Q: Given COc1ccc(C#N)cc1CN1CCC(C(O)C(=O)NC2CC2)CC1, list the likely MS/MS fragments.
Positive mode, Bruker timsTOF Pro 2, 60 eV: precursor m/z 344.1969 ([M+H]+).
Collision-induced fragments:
Ion m/z	RelativeIntensity [%]
89.039	35
91.055	3
116.050	100
118.066	4
144.056	2
146.061	12
CCS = 182.8
